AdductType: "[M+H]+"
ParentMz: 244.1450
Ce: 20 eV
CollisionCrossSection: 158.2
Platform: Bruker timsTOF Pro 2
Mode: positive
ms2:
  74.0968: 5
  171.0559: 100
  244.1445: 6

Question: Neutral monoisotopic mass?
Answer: 243.1372
Question: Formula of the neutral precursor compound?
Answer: C14H17N3O
Question: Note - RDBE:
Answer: 8
Question: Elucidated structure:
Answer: CCN(CC)C(=O)Nc1cnc2ccccc2c1
